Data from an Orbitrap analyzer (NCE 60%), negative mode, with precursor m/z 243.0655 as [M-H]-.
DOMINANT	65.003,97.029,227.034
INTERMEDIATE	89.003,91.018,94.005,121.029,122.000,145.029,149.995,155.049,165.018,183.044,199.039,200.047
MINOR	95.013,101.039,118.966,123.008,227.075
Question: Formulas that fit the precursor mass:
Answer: C8H13N4O3P (+1.0 ppm), C12H14F2OS (-2.3 ppm), C14H12O4 (-3.2 ppm); 10 CHNOPSFCl formulas within 5 ppm
Question: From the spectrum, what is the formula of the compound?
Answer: C14H12O4
Question: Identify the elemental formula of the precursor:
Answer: C14H11O4-
Question: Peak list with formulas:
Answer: 227.034 C13H7O4-; 165.018 C8H5O4-; 149.995 C7H2O4-; 97.029 C5H5O2-; 89.003 C6HO-
Question: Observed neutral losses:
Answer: C6H6 (benzene) to 165.018
Question: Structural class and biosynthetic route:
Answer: Polyketides > Phloroglucinols
Question: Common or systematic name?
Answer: Cotoin
Question: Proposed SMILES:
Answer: COc1cc(O)c(C(=O)c2ccccc2)c(O)c1
Question: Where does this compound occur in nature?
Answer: Garcinia virgata
